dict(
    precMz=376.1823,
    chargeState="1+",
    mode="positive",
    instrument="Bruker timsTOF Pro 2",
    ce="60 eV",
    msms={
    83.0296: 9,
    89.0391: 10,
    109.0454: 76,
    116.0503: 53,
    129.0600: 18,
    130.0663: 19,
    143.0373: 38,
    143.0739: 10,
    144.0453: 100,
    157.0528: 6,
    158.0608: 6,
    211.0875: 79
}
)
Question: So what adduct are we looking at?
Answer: [M+H]+
Question: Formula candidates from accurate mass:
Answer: C23H22FN3O (+0.9 ppm), C14H28ClF2N3O4 (+3.7 ppm), C10H29N7O4S2 (+7.4 ppm); 71 CHNOPSFCl formulas within 10 ppm
Question: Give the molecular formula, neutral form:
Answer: C23H22FN3O
Question: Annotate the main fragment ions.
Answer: 211.0875 C13H11N2O+, 144.0453 C9H6NO+, 109.0454 C7H6F+
Question: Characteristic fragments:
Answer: 109.0454 = fluorobenzyl
Question: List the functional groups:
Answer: amide, nitrile, benzene ring, indole, aryl fluoride
Question: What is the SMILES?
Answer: c1(C(=O)N(Cc2ccc(F)cc2)C2CC2)cn(CCCC#N)c2ccccc12
